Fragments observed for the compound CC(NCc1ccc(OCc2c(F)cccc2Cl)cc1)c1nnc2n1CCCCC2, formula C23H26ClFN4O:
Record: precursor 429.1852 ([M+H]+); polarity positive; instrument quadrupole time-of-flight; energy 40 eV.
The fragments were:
<peaks>
96.056 <31>
138.103 <836> "C7H12N3+"
143.006 <999> "C7H5ClF+"
249.048 <67> "C14H11ClFO+"
</peaks>
CCS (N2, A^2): 196.6
